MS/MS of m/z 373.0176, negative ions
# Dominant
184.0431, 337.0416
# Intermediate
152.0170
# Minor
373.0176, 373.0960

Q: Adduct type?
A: [M+Cl]-
Q: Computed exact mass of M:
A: 338.0492
Q: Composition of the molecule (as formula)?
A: C15H15ClN2O3S
Q: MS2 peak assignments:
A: 337.0416 C15H14ClN2O3S-, 184.0431 C8H10NO2S-, 152.0170 C7H6NOS-
Q: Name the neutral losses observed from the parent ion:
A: ClH (hydrogen chloride) to 337.0416
Q: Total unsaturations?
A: 9
Q: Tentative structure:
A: COC(=O)c1c(NC(=O)Nc2cccc(Cl)c2)sc(C)c1C
Q: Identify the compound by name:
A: methyl 2-{[(3-chloroanilino)carbonyl]amino}-4,5-dimethyl-3-thiophenecarboxylate
Q: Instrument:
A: Orbitrap ID-X
Q: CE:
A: NCE 15%
